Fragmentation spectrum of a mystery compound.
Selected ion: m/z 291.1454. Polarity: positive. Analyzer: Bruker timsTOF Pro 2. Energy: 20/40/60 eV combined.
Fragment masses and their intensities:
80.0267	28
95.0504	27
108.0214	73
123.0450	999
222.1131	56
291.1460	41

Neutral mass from [M+H]+: 291.1454 - 1.0073 = 290.1381 Da.
18 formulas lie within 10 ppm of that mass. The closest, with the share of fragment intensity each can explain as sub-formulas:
C14H18N4O3 +0.8 ppm, 100%
C11H19FN4O4 -3.1 ppm, 100%
C9H19ClN8O +3.8 ppm, 100%
C8H19N8O2P +4.4 ppm, 100%
Fragment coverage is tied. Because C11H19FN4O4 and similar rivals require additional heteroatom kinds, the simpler C14H18N4O3 is chosen (+0.8 ppm; RDBE 8).
Fragment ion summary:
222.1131 C12H16NO3+, loss of C2H3N3
123.0450 C7H7O2+, loss of C7H12N4O
Fragment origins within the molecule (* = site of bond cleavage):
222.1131 *CC1CN(C(=O)c2ccoc2CC)CCO1
123.0450 *C(=O)c1ccoc1CC
We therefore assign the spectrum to CCc1occc1C(=O)N1CCOC(Cn2ccnn2)C1, a compound of formula C14H18N4O3.
